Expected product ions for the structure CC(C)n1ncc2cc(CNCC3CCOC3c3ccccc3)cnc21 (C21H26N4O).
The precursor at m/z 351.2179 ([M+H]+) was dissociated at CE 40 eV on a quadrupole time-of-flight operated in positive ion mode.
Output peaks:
132.0562: 1.00 <C7H6N3+>, 134.0710: 0.06 <C7H8N3+>, 174.1031: 0.56 <C10H12N3+>, 176.1179: 0.03 <C10H14N3+>
CCS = 189.8
